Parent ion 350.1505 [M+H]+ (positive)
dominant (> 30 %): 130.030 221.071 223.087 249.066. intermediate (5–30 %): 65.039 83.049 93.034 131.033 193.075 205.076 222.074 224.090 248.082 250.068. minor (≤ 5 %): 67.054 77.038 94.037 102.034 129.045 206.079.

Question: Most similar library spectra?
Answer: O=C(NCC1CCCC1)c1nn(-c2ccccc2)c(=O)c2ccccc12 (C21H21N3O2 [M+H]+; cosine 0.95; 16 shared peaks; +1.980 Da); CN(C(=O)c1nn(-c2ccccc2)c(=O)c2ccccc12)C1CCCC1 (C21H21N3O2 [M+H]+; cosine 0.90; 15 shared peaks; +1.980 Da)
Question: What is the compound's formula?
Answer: C20H19N3O3
Question: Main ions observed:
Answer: 249.066 C15H9N2O2+, 221.071 C14H9N2O+, 130.030 C8H4NO+
Question: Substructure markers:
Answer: 77.038 = phenyl
Question: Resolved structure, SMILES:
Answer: O=C(NCC1CCOC1)c1nn(-c2ccccc2)c(=O)c2ccccc12
Question: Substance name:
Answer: 4-oxo-N-[(oxolan-3-yl)methyl]-3-phenyl-3,4-dihydrophthalazine-1-carboxamide
Question: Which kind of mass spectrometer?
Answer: Bruker timsTOF Pro 2
Question: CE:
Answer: 40 eV
Question: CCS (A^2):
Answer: 181.2
